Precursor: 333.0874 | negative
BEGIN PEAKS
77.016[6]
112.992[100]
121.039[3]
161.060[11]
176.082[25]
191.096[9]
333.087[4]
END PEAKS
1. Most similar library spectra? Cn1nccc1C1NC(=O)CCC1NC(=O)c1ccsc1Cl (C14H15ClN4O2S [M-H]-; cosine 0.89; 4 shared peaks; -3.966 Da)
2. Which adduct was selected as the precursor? [M-H]-
3. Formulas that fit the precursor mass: C14H15ClN6O2 (+0.5 ppm), C10H24FN2O3PS2 (-1.0 ppm), C15H24ClO2PS (+7.1 ppm), C18H19ClO4 (-7.5 ppm), C12H22F3O3PS (-9.8 ppm); 91 CHNOPSFCl formulas within 10 ppm
4. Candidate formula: C14H15ClN6O2
5. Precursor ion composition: C14H14ClN6O2-
6. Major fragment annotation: 176.082 C9H10N3O-, 121.039 C6H5N2O-, 112.992 C4H2ClN2-
7. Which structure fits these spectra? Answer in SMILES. CN1C(=O)CC(NC(=O)c2ncncc2Cl)C1c1ccnn1C
8. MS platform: Bruker timsTOF Pro 2
9. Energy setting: 40 eV
10. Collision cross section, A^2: 175.2
